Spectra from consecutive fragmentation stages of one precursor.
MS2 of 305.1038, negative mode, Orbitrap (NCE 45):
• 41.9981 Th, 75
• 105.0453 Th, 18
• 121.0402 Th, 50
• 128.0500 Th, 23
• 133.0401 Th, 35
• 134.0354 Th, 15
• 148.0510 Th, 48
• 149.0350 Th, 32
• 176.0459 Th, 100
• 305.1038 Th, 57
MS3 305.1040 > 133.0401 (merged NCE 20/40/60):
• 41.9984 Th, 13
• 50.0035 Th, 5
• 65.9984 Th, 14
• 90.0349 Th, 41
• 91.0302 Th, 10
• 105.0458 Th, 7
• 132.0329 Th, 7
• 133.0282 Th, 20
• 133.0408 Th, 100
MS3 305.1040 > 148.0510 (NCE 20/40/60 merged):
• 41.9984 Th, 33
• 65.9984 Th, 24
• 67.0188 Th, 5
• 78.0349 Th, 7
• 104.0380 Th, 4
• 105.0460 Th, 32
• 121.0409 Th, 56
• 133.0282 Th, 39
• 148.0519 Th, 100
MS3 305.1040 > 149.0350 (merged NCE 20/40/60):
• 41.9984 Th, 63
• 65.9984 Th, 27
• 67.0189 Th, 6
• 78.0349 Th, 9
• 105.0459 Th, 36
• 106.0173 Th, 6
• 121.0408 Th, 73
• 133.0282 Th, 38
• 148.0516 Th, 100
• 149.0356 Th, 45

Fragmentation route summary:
C17H13N4O2- -(C10H8N2O)-> C7H5N2O-
C17H13N4O2- -(C10H7NO)-> C7H6N3O-
C17H13N4O2- -(C10H8N2)-> C7H5N2O2-
Adduct	[M-H]-
Formula	C17H14N4O2
Smiles	O=C(c1cncc2ccccc12)N1CCc2c(nc[nH]c2=O)C1
Name	7-(isoquinoline-4-carbonyl)-3H,4H,5H,6H,7H,8H-pyrido[3,4-d]pyrimidin-4-one
